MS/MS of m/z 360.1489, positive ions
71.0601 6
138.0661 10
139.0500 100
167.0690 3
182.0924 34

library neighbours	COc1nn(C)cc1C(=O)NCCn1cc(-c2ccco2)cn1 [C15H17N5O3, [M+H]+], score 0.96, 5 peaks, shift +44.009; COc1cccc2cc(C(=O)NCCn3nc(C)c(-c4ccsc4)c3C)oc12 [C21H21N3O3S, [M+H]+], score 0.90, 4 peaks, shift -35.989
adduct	[M+H]+
neutral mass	359.1416
formula	C17H21N5O2S
fragments	182.0924 C8H12N3O2+; 139.0500 C6H7N2O2+; 138.0661 C6H8N3O+; 71.0601 C3H7N2+
smiles	COc1nn(C)cc1C(=O)NCCn1nc(C)c(-c2cccs2)c1C
instrument	Orbitrap ID-X
collision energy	60% (normalized)
